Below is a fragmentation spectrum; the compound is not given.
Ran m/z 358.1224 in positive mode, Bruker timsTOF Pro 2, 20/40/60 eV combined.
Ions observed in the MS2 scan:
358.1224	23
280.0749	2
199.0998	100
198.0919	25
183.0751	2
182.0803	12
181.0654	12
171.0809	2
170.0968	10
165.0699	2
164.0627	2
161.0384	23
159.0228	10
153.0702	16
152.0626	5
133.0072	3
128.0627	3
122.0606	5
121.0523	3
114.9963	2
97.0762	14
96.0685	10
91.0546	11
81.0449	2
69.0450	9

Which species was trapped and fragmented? [M+H]+
What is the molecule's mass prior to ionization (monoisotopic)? 357.1147
Assignment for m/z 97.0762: C5H9N2+
Class-specific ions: 91.0546 = benzyl/tropylium
Which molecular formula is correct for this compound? C18H19N3O3S
Structure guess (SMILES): CCn1cc(S(=O)(=O)Nc2cc(Cc3ccccc3)ccc2O)cn1
